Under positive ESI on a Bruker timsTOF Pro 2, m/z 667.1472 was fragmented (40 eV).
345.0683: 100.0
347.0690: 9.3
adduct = [2M+Na]+
neutral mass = 322.0787
formula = C15H15FN2O3S
